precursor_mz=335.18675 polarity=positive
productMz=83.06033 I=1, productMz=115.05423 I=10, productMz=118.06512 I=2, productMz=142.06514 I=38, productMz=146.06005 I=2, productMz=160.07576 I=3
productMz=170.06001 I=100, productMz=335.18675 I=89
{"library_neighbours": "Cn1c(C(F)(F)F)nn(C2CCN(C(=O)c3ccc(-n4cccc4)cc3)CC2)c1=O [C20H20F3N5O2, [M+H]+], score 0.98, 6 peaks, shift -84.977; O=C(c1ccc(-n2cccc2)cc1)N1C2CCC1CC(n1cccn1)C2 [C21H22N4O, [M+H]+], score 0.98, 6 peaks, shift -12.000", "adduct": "[M+H]+", "formula": "C20H22N4O", "precursor_ion": "C20H23N4O+", "smiles": "Cn1cncc1C1CCN(C(=O)c2ccc(-n3cccc3)cc2)CC1", "instrument": "Orbitrap ID-X", "collision_energy": "stepped or merged NCE 20/45/60"}
